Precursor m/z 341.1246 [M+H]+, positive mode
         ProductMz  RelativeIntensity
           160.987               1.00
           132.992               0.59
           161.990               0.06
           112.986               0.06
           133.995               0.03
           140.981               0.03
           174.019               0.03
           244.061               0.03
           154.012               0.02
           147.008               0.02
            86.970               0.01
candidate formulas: C15H18F2N4OS (+1.1 ppm), C10H13F5N8 (-3.0 ppm), C10H18F6N4S (+5.0 ppm), C15H23F3OS2 (+9.1 ppm), C14H26ClO5P (-9.7 ppm); 73 CHNOPSFCl formulas within 10 ppm
formula: C15H18F2N4OS
fragments: 160.987 C6H3F2OS+, 132.992 C5H3F2S+, 112.986 C5H2FS+
smiles: Cc1nc(C)n(CC2CCCN2C(=O)c2ccsc2C(F)F)n1
name: 1-{[(2S)-1-[2-(difluoromethyl)thiophene-3-carbonyl]pyrrolidin-2-yl]methyl}-3,5-dimethyl-1H-1,2,4-triazole
instrument: Bruker timsTOF Pro 2
collision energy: 60 eV
ccs: 170.9
